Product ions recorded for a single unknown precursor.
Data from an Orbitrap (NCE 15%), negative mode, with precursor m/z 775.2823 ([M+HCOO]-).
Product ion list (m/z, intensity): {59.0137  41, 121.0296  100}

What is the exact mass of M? 730.2837
What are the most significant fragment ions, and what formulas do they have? 121.0296 C7H5O2-, 59.0137 C2H3O2-
Identify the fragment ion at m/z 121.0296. C7H5O2-
Assigned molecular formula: C37H46O15
Can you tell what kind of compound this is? Organic acids and derivatives > Carboxylic acids and derivatives
Can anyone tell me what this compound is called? Kansuinin A
Enter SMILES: C=C1C(OC(C)=O)C(OC(=O)c2ccccc2)C(OC(C)=O)C(C)(C)C2OC(O)(C(C)C2=O)C2(OC(C)=O)CC(C)C(OC(C)=O)C2C1OC(C)=O
The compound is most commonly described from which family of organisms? Euphorbiaceae
